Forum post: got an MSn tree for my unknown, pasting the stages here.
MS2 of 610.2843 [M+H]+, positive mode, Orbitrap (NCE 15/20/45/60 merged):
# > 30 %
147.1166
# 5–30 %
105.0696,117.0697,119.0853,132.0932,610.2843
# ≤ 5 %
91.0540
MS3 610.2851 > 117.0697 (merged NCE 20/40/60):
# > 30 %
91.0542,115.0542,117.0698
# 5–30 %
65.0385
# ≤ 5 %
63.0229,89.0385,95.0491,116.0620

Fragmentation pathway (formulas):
C35H40N5O3S+ -(C26H31N5O3S)-> C9H9+
FORMULA: C35H39N5O3S
SMILES: CCn1c(CCCc2ccc(-c3ccc(NS(=O)(=O)c4ccccc4)cn3)cc2)nn(Cc2ccc(C(C)(C)C)cc2)c1=O
